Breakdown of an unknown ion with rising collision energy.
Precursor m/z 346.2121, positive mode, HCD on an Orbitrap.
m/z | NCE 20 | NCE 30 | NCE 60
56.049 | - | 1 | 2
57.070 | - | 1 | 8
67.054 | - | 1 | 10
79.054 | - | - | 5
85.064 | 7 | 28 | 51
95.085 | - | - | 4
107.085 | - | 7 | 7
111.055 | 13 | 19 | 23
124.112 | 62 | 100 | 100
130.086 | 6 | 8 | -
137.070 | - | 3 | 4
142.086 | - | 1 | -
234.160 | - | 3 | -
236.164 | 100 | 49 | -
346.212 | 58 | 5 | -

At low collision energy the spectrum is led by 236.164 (C14H22NO2+); at high energy, 124.112 (C8H14N+) takes over.
- Adduct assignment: [M+H]+
- Annotated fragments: 236.164 C14H22NO2+; 124.112 C8H14N+; 111.055 C5H7N2O+; 85.064 C5H9O+
- Molecular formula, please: C19H27N3O3
- Annotated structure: C(=O)(C1CCCCO1)N1CC2CCCC2(COc2ncc(C)cn2)C1
- Name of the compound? 5-methyl-2-{[2-(oxane-2-carbonyl)-octahydrocyclopenta[c]pyrrol-3a-yl]methoxy}pyrimidine
